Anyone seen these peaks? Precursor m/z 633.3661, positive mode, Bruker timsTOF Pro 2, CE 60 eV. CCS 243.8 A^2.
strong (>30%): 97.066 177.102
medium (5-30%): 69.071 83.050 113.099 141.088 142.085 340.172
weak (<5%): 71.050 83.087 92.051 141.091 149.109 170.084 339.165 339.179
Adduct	[2M+H]+
Formula	C18H24N2O3
Fragments	177.102 C10H13N2O+, 170.084 C11H10N2+, 142.085 C7H12NO2+, 141.091 C8H13O2+, 97.066 C6H9O+, 92.051 C6H6N+, 83.050 C5H7O+, 69.071 C5H9+
Smiles	CC(C(=O)Nc1cccc(NC(=O)C2CC2)c1)C1CCOCC1
